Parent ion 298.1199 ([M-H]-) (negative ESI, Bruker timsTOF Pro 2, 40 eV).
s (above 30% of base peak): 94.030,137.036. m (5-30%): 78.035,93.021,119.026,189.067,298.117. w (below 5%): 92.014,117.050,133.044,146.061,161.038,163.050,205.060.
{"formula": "C16H17N3O3", "groups": "amide, phenol, pyridine", "smiles": "O=C(NC1CCCOC1c1ccncc1)c1cncc(O)c1"}
